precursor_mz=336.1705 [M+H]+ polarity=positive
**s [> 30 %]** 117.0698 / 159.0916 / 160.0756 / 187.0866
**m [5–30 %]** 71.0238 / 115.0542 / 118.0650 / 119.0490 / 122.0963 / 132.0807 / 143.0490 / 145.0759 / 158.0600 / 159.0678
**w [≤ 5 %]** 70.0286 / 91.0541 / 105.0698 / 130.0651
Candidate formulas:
C20H21N3O2 (-0.5 ppm), C10H19F2N9O2 (+0.7 ppm), C11H23FN7O2P (-0.8 ppm), C9H24ClF2N7O2 (-4.7 ppm); 19 CHNOPSFCl formulas within 5 ppm
Which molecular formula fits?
C20H21N3O2
Fragment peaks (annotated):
187.0866 C11H11N2O+, 160.0756 C10H10NO+, 159.0916 C10H11N2+
Substructures:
amide, benzene ring, pyrazole
Structure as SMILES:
Cc1ccc(-c2cc(=O)n(CC(=O)Nc3ccc(C)c(C)c3)[nH]2)cc1
Annotated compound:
N-(3,4-DIMETHYLPHENYL)-2-[3-(4-METHYLPHENYL)-5-OXO-2,5-DIHYDRO-1H-PYRAZOL-1-YL]ACETAMIDE
Instrument:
Orbitrap ID-X
Energy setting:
NCE 60
